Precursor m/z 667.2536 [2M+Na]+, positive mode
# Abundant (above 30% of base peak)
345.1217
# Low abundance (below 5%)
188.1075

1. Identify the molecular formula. C19H18N2O3
2. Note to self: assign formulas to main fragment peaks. 345.1217 C19H18N2NaO3+
3. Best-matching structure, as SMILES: O=C(c1cc(-c2ccco2)on1)N1CCC(c2ccccc2)CC1
4. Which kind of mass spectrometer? Bruker timsTOF Pro 2
5. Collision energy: 40 eV
6. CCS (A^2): 274.4
